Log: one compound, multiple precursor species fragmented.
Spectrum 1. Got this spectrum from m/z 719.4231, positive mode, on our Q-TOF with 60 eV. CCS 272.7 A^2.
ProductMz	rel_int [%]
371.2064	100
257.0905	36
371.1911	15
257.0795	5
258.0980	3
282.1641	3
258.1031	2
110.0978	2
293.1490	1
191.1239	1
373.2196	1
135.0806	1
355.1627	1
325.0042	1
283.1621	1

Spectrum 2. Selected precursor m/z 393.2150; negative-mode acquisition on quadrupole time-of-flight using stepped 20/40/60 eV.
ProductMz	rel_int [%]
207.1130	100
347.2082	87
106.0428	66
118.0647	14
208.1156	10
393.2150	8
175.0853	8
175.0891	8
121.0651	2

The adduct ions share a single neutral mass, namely 348.2169 from 719.4231 as [2M+Na]+, 348.2168 from 393.2150 as [M+HCOO]-.
Question: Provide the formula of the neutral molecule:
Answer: C18H28N4O3
Question: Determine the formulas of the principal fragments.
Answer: from the [2M+Na]+ precursor, 371.2064 C18H28N4NaO3+; 257.0905 C12H14N2NaO3+
Question: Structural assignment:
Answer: COc1ccccc1CCNC(=O)CNC(=O)NC1CCC(N)CC1
